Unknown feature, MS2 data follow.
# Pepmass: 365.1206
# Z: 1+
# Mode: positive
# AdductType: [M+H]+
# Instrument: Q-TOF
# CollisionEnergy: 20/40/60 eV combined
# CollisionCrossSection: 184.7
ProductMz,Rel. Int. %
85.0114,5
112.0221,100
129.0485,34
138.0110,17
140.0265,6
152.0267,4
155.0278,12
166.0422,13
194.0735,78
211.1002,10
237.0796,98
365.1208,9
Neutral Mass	364.1125
Precursor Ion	C17H22ClN4OS+
Fragments	237.0796 C12H14ClN2O+; 194.0735 C11H13ClN+; 112.0221 C5H6NS+
Formula	C17H21ClN4OS
Rdbe	9
Groups	aniline nitrogen, urea, benzene ring, piperidine, thiazole, aryl chloride
Name	1-[1-(2-chlorophenyl)piperidin-3-yl]-3-[(5-methyl-1,3-thiazol-2-yl)methyl]urea
Smiles	Cc1cnc(CNC(=O)NC2CCCN(c3ccccc3Cl)C2)s1
